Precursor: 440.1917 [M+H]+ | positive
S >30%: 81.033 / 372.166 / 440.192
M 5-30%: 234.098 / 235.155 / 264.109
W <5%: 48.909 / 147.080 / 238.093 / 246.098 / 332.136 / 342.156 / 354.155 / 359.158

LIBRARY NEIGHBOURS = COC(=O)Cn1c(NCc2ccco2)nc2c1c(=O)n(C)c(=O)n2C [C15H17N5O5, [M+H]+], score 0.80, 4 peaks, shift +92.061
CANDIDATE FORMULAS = C12H26ClF4N9O2 (+2.3 ppm), C22H25N5O5 (-2.6 ppm), C14H27ClFN9O4 (-3.3 ppm), C19H35Cl2N3O2S (+3.9 ppm), C19H34FNO5S2 (-4.1 ppm); 79 CHNOPSFCl formulas within 5 ppm
FORMULA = C22H25N5O5
GROUPS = alcohol, benzene ring, furan, imidazole, pyrimidine
SMILES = Cc1ccccc1OCC(O)Cn1c(NCc2ccco2)nc2c1c(=O)n(C)c(=O)n2C
INSTRUMENT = Orbitrap ID-X
COLLISION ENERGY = NCE 20%
